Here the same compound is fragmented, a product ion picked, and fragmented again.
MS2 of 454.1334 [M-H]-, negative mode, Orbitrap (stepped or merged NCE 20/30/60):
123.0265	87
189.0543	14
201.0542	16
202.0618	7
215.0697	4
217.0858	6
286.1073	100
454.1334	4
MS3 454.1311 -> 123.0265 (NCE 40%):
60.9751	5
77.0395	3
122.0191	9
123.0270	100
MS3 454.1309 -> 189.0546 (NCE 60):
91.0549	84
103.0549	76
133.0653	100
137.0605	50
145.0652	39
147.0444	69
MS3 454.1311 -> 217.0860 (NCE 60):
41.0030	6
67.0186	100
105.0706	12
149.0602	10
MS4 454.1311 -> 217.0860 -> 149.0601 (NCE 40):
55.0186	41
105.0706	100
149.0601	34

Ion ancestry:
C24H24NO6S- -(C17H17NO6)-> C7H7S-
C24H24NO6S- -(C13H15NO3S)-> C11H9O3-
C24H24NO6S- -(C11H11NO3S)-> C13H13O3- -(C4H4O)-> C9H9O2-
Formula: C24H25NO6S
Smiles: Cc1c(CCC(=O)NC(CSCc2ccccc2)C(=O)O)c(=O)oc2c(C)c(O)ccc12
Name: EiM07-29140
